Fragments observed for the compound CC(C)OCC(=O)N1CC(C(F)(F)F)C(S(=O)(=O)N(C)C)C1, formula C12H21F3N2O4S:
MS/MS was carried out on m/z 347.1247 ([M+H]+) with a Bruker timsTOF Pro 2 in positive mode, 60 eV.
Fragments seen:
strong (>30%): 138.0529 [C5H7F3N+]
medium (5-30%): 91.0356 [C4H5F2+] 98.0403 118.0468 [C5H6F2N+] 128.0716 [C6H10NO2+] 150.0531 [C6H7F3N+] 202.0150 [C5H7F3NO2S+]
weak (<5%): 136.0374 [C5H5F3N+]
